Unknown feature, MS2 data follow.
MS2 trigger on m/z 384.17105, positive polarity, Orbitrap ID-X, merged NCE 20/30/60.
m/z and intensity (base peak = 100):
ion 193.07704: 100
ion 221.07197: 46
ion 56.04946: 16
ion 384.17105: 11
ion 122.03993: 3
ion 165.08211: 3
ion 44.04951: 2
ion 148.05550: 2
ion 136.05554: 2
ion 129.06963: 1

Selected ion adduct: [M+H]+
Identify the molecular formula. C21H22FN3O3
What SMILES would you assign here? O=C(CN1CCN(c2ccc(F)cc2)C1=O)NCC1Cc2ccccc2CO1
